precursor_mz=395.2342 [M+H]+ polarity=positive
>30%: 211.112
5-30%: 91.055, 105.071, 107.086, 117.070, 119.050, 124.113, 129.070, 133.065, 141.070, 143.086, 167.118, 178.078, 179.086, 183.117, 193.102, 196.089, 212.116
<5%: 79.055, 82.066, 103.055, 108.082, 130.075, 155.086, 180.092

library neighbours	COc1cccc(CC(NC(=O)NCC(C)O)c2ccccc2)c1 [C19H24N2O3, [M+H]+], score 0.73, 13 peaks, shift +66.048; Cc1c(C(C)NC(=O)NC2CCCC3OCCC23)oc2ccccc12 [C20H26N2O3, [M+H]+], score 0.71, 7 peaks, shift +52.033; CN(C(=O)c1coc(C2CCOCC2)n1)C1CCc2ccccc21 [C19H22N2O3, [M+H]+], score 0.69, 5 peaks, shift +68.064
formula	C24H30N2O3
precursor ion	C24H31N2O3+
fragments	211.112 C15H15O+; 196.089 C14H12O+; 183.117 C14H15+; 179.086 C14H11+; 178.078 C14H10+; 117.070 C9H9+; 105.071 C8H9+; 91.055 C7H7+
diagnostic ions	91.055 = benzyl/tropylium
name	4-cyclopropyl-4-hydroxy-N-[1-(4-methoxyphenyl)-2-phenylethyl]piperidine-1-carboxamide
smiles	COc1ccc(C(Cc2ccccc2)NC(=O)N2CCC(O)(C3CC3)CC2)cc1
instrument	Bruker timsTOF Pro 2
collision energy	40 eV
ccs	201.0
